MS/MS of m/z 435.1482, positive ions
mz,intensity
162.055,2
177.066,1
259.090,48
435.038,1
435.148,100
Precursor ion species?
[M+H]+
What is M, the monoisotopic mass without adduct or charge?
434.1413
Give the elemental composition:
C23H22N4O3S
Which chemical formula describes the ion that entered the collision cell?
C23H23N4O3S+
Which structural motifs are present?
amide; methoxy; benzene ring; piperidine; thiazole; pyrimidine
What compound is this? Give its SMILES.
COc1ccc2c(=O)n(CC3CCN(C(=O)c4nc5ccccc5s4)CC3)cnc2c1
Instrument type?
Orbitrap ID-X
Collision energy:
20% (normalized)
